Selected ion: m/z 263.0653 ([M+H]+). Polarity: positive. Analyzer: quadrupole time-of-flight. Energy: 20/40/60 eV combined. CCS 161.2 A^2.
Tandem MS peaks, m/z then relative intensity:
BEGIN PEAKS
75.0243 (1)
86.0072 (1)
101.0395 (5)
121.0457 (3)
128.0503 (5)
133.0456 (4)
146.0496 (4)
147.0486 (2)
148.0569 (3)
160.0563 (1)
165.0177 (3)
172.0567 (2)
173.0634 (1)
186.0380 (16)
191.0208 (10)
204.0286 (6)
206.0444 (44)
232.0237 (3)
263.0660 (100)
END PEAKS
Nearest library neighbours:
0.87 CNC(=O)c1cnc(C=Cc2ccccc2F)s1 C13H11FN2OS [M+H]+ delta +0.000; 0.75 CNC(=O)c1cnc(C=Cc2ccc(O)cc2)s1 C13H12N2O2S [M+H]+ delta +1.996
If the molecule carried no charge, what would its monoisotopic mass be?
262.0576
Molecular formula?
C13H11FN2OS
Calc. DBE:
9
What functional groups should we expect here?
amide, benzene ring, thiazole, aryl fluoride
Top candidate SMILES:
CNC(=O)c1cnc(C=Cc2ccc(F)cc2)s1
